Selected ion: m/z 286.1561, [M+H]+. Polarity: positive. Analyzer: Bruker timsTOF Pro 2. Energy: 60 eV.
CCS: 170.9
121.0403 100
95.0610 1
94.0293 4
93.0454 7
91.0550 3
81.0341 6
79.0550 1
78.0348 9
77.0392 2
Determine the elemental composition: C16H19N3O2
Proposed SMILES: CC1CCN(C(=O)Nc2cccnc2)C(c2ccco2)C1
